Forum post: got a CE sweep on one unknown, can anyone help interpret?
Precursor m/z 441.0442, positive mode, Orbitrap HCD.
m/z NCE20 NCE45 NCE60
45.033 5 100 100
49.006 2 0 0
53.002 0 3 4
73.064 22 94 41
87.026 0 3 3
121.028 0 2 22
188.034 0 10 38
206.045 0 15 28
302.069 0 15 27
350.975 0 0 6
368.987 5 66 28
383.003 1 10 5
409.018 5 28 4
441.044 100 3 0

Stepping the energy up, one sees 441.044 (C21H18BrN2O4+) lose its lead to 45.033 (C2H5O+).
ADDUCT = [M+H]+
FRAGMENTS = 409.018 C20H14BrN2O3+, 368.987 C17H10BrN2O3+, 302.069 C18H10N2O3+, 73.064 C4H9O+, 45.033 C2H5O+
FORMULA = C21H17BrN2O4
SMILES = c1cc(Br)ccc1-c1nc2oc3ccccc3c(=O)c2c(=O)n1CCCOC
